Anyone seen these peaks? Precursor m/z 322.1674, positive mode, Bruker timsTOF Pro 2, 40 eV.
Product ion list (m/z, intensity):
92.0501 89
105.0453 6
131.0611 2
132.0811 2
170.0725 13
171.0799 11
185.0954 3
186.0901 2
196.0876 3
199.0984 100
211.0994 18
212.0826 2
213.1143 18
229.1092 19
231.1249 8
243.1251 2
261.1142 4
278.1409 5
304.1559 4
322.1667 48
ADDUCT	[M+H]+
FORMULA	C18H19N5O
SMILES	Cc1cc(N(CCO)Cc2cccnc2)nc(-c2ccccn2)n1
NAME	2-{[6-methyl-2-(pyridin-2-yl)pyrimidin-4-yl][(pyridin-3-yl)methyl]amino}ethan-1-ol
